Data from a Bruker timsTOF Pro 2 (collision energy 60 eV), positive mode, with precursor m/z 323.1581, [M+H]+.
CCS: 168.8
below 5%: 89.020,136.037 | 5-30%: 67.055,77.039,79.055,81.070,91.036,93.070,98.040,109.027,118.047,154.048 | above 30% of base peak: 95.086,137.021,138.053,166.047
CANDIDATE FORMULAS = C7H21F3N8OS (-0.9 ppm), C14H21F3N2O3 (+1.2 ppm), C12H26N4O2S2 (+3.4 ppm), C20H19FN2O (+8.3 ppm); 39 CHNOPSFCl formulas within 10 ppm
FORMULA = C14H21F3N2O3
NAME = (3S,4S)-1-[2-(1-hydroxycyclohexyl)acetyl]-4-(trifluoromethyl)pyrrolidine-3-carboxamide
SMILES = O=C(N)C1CN(C(=O)CC2(O)CCCCC2)CC1C(F)(F)F
